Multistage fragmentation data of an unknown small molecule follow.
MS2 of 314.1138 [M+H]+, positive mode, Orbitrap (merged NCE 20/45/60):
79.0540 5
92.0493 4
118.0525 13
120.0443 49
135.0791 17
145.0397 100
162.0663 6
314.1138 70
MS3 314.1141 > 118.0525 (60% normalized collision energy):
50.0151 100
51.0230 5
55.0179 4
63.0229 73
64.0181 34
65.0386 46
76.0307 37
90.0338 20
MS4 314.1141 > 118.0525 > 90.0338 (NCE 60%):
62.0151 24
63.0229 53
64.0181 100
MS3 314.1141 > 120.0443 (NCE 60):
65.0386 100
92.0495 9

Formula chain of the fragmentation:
C16H16N3O4+ -(C9H10NO4)-> C7H6N2+ -(CH2N)-> C6H4N+
Q: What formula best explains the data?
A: C16H15N3O4
Q: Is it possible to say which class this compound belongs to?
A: Phenylpropanoids and polyketides / Depsides and depsidones
Q: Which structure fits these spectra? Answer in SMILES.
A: NC(N)=Nc1ccc(C(=O)Oc2ccc(CC(=O)O)cc2)cc1
